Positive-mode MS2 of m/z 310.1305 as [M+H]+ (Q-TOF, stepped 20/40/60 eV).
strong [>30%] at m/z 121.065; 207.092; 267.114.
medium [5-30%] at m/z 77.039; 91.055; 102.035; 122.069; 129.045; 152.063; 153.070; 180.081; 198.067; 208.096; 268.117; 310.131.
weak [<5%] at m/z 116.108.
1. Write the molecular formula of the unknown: C16H15N5O2
2. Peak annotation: 121.065 C8H9O+, 91.055 C7H7+, 77.039 C6H5+
3. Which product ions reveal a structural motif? 91.055 = benzyl/tropylium; 77.039 = phenyl
4. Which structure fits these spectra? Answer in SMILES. COC(C(=O)Nc1ccc(-c2nnn[nH]2)cc1)c1ccccc1
